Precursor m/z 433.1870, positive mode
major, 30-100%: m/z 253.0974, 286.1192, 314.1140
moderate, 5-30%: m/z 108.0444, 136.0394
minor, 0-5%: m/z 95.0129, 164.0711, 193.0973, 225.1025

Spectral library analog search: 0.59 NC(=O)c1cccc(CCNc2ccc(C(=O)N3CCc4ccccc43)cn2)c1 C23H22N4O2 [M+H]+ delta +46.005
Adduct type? [M+H]+
Deduce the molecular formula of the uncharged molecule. C24H24N4O4
Proposed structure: c1(C(=O)N2CCN(C(=O)c3cccn3CC(=O)N3CCc4ccccc43)CC2)ccco1
MS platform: Orbitrap ID-X
Energy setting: NCE 30%
